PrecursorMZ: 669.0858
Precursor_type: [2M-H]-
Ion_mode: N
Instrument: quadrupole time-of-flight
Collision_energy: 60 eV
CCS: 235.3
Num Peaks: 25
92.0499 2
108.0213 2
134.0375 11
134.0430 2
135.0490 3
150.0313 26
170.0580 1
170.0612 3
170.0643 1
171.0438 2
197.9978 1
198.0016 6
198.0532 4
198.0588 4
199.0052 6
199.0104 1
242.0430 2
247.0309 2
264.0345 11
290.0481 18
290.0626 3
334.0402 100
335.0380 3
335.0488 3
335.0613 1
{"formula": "C15H13NO6S", "smiles": "O=C(O)c1cccc(NS(=O)(=O)c2cccc3c2OCCO3)c1"}
